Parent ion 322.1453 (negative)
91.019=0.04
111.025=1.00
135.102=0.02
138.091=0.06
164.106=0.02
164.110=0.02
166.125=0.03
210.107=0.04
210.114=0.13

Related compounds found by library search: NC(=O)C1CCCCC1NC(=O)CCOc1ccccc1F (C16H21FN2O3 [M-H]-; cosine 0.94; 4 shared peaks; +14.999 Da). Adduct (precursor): [M-H]-. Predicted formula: C17H22FNO4. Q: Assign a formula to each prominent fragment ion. 138.091 C8H12NO-, 91.019 C6H3O-. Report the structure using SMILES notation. O=C(O)CCC1CCCN(C(=O)CCOc2ccc(F)cc2)C1. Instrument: Bruker timsTOF Pro 2. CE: 40 eV. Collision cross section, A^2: 262.6.
